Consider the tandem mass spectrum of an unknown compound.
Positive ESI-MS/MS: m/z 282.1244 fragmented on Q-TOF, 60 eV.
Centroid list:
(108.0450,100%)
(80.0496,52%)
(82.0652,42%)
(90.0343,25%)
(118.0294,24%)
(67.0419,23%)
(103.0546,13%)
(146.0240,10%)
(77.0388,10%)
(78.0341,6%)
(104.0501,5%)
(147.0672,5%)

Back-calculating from [M+H]+, 282.1244 - 1.0073 yields a neutral mass of 281.1171 Da.
21 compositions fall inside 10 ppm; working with C16H15N3O2 (+2.5 ppm; RDBE 11).
Annotated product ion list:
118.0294 C7H4NO+, loss of C9H12N2O
108.0450 C6H6NO+, loss of C10H10N2O
90.0343 C6H4N+, loss of C10H12N2O2
82.0652 C5H8N+, loss of C11H8N2O2
80.0496 C5H6N+, loss of C11H10N2O2
77.0388 C6H5+, loss of C10H11N3O2; phenyl
67.0419 C4H5N+, loss of C12H11N2O2
The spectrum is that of 1-methyl-N-[3-(5-methyl-1,3-oxazol-2-yl)phenyl]-1H-pyrrole-2-carboxamide, C16H15N3O2, SMILES Cc1cnc(-c2cccc(NC(=O)c3cccn3C)c2)o1.
